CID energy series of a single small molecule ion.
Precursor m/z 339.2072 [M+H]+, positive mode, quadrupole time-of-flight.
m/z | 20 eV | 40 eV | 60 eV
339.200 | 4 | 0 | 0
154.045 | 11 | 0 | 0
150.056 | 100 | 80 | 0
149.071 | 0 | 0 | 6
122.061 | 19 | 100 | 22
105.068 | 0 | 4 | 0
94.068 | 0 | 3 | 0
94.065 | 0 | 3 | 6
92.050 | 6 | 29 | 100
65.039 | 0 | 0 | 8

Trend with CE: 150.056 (C8H8NO2+) dominant early, 92.050 (C6H6N+) dominant late.
Which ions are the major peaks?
150.056 C8H8NO2+; 122.061 C7H8NO+; 92.050 C6H6N+
Predicted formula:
C21H26N2O2
Elucidated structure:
Cc1cccc(C2(CNC(=O)Cn3cccc(C)c3=O)CCCC2)c1
